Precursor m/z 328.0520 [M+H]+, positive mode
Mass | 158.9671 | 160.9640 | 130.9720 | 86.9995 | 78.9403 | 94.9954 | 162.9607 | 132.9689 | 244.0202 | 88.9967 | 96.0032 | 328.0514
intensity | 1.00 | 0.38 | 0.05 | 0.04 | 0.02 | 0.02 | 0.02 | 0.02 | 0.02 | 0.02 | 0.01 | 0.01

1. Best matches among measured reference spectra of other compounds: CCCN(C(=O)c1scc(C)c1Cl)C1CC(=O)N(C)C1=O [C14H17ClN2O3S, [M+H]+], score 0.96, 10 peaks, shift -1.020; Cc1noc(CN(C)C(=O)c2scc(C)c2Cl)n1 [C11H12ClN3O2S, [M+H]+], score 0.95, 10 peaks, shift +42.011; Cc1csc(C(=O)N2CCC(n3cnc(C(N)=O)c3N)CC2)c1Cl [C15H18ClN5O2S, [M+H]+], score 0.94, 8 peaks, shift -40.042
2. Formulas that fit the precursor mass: C7H13ClF3N3O6 (+0.7 ppm), C13H14ClN3O3S (+0.9 ppm), C12H6FN9S (-1.1 ppm), C13H11ClFN3O4 (+7.7 ppm), C7H14Cl2F3N5O2 (-9.0 ppm); 88 CHNOPSFCl formulas within 10 ppm
3. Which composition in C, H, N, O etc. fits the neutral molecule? C13H14ClN3O3S
4. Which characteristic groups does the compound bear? amide, morpholine, thiophene, aryl chloride
5. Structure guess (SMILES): Cc1noc(C2COCCN2C(=O)c2scc(C)c2Cl)n1
6. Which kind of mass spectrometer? Bruker timsTOF Pro 2
7. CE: 20/40/60 eV combined
8. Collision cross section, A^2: 167.7
